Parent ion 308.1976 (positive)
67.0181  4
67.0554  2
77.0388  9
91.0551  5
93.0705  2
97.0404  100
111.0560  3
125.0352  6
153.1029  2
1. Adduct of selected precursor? [M+H]+
2. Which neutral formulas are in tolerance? C16H25N3O3 (+2.4 ppm), C11H26ClN7O (+5.2 ppm), C10H26N7O2P (+5.7 ppm); 14 CHNOPSFCl formulas within 10 ppm
3. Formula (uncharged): C16H25N3O3
4. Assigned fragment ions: 125.0352 C5H5N2O2+; 97.0404 C4H5N2O+; 91.0551 C7H7+; 77.0388 C6H5+; 67.0181 C4H3O+
5. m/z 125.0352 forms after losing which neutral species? C11H21NO
6. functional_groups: amide, alcohol, pyrazole
7. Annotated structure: CC(C)Cn1[nH]c(CC(=O)NC2CC(O)C23CCC3)cc1=O
8. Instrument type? Bruker timsTOF Pro 2
9. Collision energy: 60 eV
10. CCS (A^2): 182.0
